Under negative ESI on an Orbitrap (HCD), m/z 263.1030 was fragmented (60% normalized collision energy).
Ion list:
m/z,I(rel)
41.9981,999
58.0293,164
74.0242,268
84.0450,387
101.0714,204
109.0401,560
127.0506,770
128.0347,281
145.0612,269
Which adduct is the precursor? [M-H]-. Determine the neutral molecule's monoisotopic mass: 264.1110. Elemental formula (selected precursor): C13H15N2O4-. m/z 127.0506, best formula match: C5H7N2O2-. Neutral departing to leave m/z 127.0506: C8H8O2. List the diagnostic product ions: 74.0242 = glycinate; 41.9981 = cyanate. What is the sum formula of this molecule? C13H16N2O4. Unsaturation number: 7. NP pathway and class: Amino acids and Peptides; Small peptides. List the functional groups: carboxylic acid; amide; benzene ring. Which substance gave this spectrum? Phenylacetylglutamine. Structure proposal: C(CCC(N)=O)(NC(=O)Cc1ccccc1)C(=O)O.
